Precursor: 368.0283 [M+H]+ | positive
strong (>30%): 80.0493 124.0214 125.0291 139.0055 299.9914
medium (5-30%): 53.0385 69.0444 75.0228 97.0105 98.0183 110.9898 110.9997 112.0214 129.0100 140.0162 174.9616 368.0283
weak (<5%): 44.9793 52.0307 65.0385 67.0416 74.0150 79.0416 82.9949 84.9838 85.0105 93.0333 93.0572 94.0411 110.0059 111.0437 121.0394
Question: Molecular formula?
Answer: C15H14ClN3O2S2
Question: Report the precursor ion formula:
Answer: C15H15ClN3O2S2+
Question: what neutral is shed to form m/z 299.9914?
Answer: C3H4N2
Question: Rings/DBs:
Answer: 10
Question: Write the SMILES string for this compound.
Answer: O=S(=O)(NCC(c1ccsc1)n1cccn1)c1ccccc1Cl
Question: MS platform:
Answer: Orbitrap ID-X, MSn scans merged into one pseudo-MS2
Question: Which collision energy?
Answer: NCE 15/20/40/60 merged
